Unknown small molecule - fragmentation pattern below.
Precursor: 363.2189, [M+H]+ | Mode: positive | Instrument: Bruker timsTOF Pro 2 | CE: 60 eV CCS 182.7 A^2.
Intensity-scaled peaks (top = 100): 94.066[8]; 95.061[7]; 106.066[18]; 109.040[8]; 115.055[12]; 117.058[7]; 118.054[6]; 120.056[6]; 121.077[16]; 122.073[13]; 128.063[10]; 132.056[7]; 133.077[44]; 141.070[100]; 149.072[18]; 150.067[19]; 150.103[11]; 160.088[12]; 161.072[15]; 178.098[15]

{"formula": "C22H26N4O", "groups": "amide, secondary amine, benzene ring, piperidine, pyrazole", "smiles": "CC(Cc1ccc2ccccc2c1)NC(=O)c1c[nH]nc1C1CCCNC1"}
